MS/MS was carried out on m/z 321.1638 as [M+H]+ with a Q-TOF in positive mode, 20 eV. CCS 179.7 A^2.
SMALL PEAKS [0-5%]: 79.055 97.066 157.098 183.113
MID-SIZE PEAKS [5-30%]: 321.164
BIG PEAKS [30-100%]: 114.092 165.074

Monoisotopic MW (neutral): 320.1558
Candidate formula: C17H24N2O2S
Determine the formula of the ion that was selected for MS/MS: C17H25N2O2S+
Exercise: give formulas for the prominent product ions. 165.074 C10H13S+; 157.098 C7H13N2O2+; 114.092 C6H12NO+; 97.066 C6H9O+
Please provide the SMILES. CCSc1ccc(C(C)NC(=O)NC2CC3CCC2O3)cc1
Proposed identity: 1-{1-[4-(ethylsulfanyl)phenyl]ethyl}-3-{7-oxabicyclo[2.2.1]heptan-2-yl}urea
